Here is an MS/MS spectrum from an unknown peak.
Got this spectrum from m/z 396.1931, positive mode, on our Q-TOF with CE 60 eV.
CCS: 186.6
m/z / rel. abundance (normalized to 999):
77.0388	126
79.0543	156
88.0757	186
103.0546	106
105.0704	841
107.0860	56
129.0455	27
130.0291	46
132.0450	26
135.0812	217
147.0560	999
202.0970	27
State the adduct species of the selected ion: [M+H]+
Chemical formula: C22H25N3O4
Which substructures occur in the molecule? amide; methoxy; benzene ring; pyrimidine
Structure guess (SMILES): COCCN(Cc1nc2ccccc2c(=O)[nH]1)C(=O)Cc1cc(C)ccc1OC
